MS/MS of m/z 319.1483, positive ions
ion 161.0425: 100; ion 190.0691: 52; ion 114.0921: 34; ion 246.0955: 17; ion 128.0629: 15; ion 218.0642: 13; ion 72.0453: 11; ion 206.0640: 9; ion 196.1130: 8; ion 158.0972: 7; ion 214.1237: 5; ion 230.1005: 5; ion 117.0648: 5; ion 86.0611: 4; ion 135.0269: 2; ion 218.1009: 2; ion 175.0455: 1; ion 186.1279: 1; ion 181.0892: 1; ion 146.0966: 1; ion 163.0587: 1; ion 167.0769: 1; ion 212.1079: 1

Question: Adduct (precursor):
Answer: [M+H]+
Question: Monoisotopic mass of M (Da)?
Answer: 318.1402
Question: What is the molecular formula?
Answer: C17H22N2O2S
Question: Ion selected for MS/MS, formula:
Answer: C17H23N2O2S+
Question: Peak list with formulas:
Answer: 246.0955 C14H16NOS+; 218.0642 C12H12NOS+; 190.0691 C11H12NS+; 114.0921 C6H12NO+; 72.0453 C3H6NO+
Question: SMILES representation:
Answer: CCc1sc(=O)n(CCCC(=O)N(C)C)c1-c1ccccc1
Question: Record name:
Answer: 4-(5-ethyl-2-oxo-4-phenyl-2,3-dihydro-1,3-thiazol-3-yl)-N,N-dimethylbutanamide
Question: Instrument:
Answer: Bruker timsTOF Pro 2
Question: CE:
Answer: 40 eV
Question: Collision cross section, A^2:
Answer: 174.9
